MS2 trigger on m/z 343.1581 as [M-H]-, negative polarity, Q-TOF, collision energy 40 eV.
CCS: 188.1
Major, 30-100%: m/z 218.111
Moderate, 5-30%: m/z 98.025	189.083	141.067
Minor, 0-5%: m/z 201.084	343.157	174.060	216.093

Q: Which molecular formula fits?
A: C18H21FN4O2
Q: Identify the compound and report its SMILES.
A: c1cc(F)c2nc(C3CCN(C(=O)C4CC(=O)N(C)C4)CC3)[nH]c2c1
